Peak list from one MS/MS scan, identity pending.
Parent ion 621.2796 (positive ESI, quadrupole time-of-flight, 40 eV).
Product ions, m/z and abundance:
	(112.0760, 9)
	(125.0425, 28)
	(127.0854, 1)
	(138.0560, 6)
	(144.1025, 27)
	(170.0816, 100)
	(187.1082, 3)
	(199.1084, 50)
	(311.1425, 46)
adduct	[2M+H]+
formula	C15H22N2O3S
smiles	CCc1ccc(CNC(=O)NC2CCC(C(=O)OC)C2)s1
